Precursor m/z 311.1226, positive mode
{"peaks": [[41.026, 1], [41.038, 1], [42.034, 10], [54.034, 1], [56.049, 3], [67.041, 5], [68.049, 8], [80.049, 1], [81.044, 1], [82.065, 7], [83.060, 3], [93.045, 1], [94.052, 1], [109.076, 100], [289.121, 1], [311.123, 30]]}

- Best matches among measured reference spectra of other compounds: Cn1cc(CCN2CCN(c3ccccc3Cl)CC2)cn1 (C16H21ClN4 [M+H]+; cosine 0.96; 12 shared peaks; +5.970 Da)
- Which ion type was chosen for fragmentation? [M+H]+
- Exact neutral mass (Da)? 310.1154
- Which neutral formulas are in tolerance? C13H13F3N6 (-0.2 ppm), C9H18F4N2O5 (+0.4 ppm), C15H19FN2O2S (+0.6 ppm), C23H15F (-1.5 ppm), C10H14N8O4 (+4.9 ppm); 20 CHNOPSFCl formulas within 5 ppm
- Suggest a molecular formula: C13H13F3N6
- What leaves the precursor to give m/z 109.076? C7H5F3N4
- Total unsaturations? 9
- Compound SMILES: Cn1cc(CCNc2nccn3nc(C(F)(F)F)cc23)cn1
- Which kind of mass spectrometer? Orbitrap ID-X, MSn scans merged into one pseudo-MS2
- Energy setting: NCE 20/30/40/60 merged
